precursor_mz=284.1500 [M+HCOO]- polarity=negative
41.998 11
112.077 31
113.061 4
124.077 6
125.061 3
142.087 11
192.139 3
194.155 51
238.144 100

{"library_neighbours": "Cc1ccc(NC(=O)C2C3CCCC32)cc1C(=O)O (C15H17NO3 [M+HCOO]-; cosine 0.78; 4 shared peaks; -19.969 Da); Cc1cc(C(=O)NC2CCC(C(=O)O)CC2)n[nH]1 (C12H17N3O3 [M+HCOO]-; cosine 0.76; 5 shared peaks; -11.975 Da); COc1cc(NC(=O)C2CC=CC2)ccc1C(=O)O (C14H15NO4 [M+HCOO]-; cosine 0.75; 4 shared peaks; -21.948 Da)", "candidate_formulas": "C11H23F2NS (-0.5 ppm), C13H21NO3 (-1.4 ppm), C8H22ClN5O (+2.1 ppm), C7H22N5O2P (+2.9 ppm), C6H21N7OS (-4.3 ppm)", "formula": "C13H21NO3", "fragments": "238.144 C13H20NO3-, 194.155 C12H20NO-, 142.087 C7H12NO2-, 125.061 C7H9O2-, 124.077 C7H10NO-, 113.061 C6H9O2-, 112.077 C6H10NO-, 41.998 CNO-", "smiles": "O=C(O)C1CCC(NC(=O)C2CCCC2)CC1", "name": "4-cyclopentaneamidocyclohexane-1-carboxylic acid", "instrument": "Orbitrap ID-X, MSn scans merged into one pseudo-MS2", "collision_energy": "stepped or merged NCE 15/20/40/60"}
